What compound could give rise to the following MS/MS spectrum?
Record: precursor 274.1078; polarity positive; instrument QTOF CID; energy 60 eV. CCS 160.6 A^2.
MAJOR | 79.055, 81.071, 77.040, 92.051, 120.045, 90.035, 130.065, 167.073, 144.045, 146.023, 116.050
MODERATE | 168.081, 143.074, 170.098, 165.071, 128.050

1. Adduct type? [M+H-NH3]+
2. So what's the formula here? C15H18N2O4
3. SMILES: NC(=O)c1ccccc1NC(=O)CC1(C(=O)O)CCCC1
